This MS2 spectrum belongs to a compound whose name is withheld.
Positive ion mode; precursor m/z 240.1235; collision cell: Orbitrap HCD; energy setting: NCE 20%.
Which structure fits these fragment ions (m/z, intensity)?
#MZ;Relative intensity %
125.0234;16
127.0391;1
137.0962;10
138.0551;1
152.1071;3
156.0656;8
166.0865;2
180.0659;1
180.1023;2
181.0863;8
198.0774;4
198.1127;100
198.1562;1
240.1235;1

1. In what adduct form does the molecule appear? [M+H]+
2. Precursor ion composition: C12H18NO4+
3. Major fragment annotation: 198.1127 C10H16NO3+, 137.0962 C9H13O+, 125.0234 C6H5O3+
4. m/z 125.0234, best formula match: C6H5O3+
5. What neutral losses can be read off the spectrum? C2H2O (ketene) to 198.1127
6. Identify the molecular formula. C12H17NO4
7. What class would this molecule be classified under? Pyranones and derivatives
8. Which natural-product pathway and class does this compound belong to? Polyketides > Cyclic polyketides > 2-pyrone derivatives
9. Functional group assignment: amide; methoxy
10. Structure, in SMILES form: COc1cc(C(NC(C)=O)C(C)C)oc(=O)c1
11. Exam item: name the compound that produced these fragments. Campyrone C
12. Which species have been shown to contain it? Aspergillus niger
